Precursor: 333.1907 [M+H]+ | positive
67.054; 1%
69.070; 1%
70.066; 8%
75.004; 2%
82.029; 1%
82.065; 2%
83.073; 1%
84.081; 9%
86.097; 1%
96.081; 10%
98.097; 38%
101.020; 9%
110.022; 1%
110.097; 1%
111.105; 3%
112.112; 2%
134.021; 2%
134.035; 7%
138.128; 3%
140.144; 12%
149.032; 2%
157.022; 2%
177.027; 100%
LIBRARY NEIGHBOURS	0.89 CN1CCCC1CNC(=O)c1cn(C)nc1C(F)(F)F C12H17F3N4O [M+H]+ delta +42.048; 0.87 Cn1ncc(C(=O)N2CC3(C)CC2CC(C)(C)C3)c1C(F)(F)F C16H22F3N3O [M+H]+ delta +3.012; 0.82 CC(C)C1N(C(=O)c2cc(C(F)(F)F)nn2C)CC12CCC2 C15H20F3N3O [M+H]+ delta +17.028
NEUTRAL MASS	332.1824
FORMULA	C15H23F3N4O
PRECURSOR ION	C15H24F3N4O+
DIAGNOSTIC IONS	84.081 = tetrahydropyridinium (piperidine type)
RDBE	5
GROUPS	amide; tertiary amine; piperidine; pyrazole; trifluoromethyl
SMILES	CCCCN1CCC(NC(=O)c2cn(C)nc2C(F)(F)F)CC1
NAME	N-(1-butylpiperidin-4-yl)-1-methyl-3-(trifluoromethyl)-1H-pyrazole-4-carboxamide
INSTRUMENT	Bruker timsTOF Pro 2
COLLISION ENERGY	60 eV
CCS	176.4
